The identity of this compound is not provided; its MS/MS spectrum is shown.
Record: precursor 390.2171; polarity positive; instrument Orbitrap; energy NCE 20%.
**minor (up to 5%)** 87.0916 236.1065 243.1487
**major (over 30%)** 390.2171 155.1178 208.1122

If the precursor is [M+H]+, then M = 390.2171 - 1.0073 = 389.2098 Da.
At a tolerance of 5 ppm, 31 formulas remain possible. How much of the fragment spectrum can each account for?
C14H25F2N9O2 -0.3 ppm, 100%
C24H27N3O2 -1.3 ppm, 100%
C17H24FN9O +2.7 ppm, 100%
Equal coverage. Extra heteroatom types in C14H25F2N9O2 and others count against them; C24H27N3O2 stands (-1.3 ppm, RDBE 13).
Which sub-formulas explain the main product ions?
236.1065 C16H14NO+, loss of C8H14N2O
208.1122 C15H14N+, loss of C9H14N2O2
155.1178 C8H15N2O+, loss of C16H13NO
87.0916 C4H11N2+, loss of C20H17NO2
Possible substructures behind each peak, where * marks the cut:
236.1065 *C(=O)C(c1ccccc1)N1CCc2ccccc21
208.1122 *C(c1ccccc1)N1CCc2ccccc21
155.1178 *N1CCN(C(=O)C2CC2)CC1
87.0916 *N1CCN(*)CC1
The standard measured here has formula C24H27N3O2 and structure O=C(C1CC1)N1CCN(C(=O)C(c2ccccc2)N2CCc3ccccc32)CC1.
